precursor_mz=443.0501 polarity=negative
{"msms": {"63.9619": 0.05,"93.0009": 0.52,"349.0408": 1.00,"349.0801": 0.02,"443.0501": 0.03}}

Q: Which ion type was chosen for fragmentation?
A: [M-H]-
Q: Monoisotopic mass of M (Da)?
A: 444.0580
Q: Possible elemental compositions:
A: C18H21ClN2O5S2 (-1.5 ppm), C16H15ClF2N6O3S (-2.1 ppm), C16H12ClF3N6O4 (+3.0 ppm), C17H10F6N6S (-4.1 ppm), C19H23Cl2N2O2PS (-4.8 ppm); 196 CHNOPSFCl formulas within 5 ppm
Q: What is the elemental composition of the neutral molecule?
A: C18H21ClN2O5S2
Q: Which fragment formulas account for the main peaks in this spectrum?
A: 349.0408 C16H14ClN2O3S-, 93.0009 C2H5O2S-, 63.9619 O2S-
Q: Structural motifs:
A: methoxy, aniline nitrogen, sulfonamide, benzene ring, aryl chloride
Q: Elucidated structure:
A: CCS(=O)(=O)N1CCCc2cc(NS(=O)(=O)c3cc(Cl)ccc3OC)ccc21
Q: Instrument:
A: Orbitrap ID-X
Q: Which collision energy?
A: NCE 20
